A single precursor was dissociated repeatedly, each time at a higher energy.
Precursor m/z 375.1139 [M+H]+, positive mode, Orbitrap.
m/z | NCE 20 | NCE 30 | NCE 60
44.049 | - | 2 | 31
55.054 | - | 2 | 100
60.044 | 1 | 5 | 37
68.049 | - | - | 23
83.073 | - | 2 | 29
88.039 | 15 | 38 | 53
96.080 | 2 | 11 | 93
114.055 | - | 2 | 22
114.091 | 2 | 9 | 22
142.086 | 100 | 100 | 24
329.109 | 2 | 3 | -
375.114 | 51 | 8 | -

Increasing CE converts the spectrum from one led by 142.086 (C7H12NO2+) to one led by 55.054 (C4H7+).
Give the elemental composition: C16H23ClN2O4S
SMILES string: CC(C)c1ccc(Cl)c(S(=O)(=O)NC2CCN(CC(=O)O)CC2)c1
